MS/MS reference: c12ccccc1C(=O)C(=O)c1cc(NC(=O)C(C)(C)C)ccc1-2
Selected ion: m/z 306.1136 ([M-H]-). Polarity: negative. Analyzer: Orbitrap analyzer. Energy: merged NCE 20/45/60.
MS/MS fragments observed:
# ++ (5-30%)
41.998 [CNO-]
# +++ (above 30% of base peak)
249.042 [C15H7NO3-] 306.112 [C19H16NO3-]
